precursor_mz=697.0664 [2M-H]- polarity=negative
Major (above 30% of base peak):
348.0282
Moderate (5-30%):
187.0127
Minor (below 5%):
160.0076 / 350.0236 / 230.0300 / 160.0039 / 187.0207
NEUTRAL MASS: 349.0366
FORMULA: C12H13F2N3O3S2
SMILES: Cn1nc(C(F)F)c2cc(C(=O)NC3CCS(=O)(=O)C3)sc21
INSTRUMENT: Bruker timsTOF Pro 2
COLLISION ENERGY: 40 eV
CCS: 240.3
